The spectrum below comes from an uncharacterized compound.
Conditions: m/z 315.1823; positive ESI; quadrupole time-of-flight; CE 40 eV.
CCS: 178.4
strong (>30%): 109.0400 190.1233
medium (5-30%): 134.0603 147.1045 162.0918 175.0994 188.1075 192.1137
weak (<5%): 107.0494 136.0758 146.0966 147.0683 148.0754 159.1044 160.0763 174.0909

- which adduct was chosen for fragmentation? [M+H]+
- Monoisotopic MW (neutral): 314.1743
- Give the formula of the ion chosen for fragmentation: C17H23N4O2+
- Which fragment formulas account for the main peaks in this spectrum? 190.1233 C12H16NO+, 162.0918 C10H12NO+, 109.0400 C5H5N2O+
- Annotation, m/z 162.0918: C10H12NO+
- Which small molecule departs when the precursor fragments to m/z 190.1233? C5H7N3O
- Write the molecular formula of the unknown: C17H22N4O2
- Sum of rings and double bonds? 9
- Does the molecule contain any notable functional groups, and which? amide; methoxy; aniline nitrogen; benzene ring; piperidine; pyrazole
- Output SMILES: COc1cccc(N2CCCC(NC(=O)c3cnn(C)c3)C2)c1
